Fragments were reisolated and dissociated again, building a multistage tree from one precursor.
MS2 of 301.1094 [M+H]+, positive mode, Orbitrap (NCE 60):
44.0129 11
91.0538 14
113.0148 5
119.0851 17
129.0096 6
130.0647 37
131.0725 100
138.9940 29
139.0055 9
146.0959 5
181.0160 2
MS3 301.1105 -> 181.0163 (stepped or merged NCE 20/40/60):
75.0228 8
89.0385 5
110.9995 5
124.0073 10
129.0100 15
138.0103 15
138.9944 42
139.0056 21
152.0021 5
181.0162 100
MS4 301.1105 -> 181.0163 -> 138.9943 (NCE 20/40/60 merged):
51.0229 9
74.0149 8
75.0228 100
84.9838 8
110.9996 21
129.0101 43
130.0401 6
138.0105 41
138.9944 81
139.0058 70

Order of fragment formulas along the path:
C17H18ClN2O+ -(C9H12)-> C8H6ClN2O+ -(CH2N2)-> C7H4ClO+
formula	C17H17ClN2O
name	3-chloro-N'-(mesitylmethylene)benzohydrazide
smiles	C(=NNC(=O)c1cccc(Cl)c1)c1c(C)cc(C)cc1C
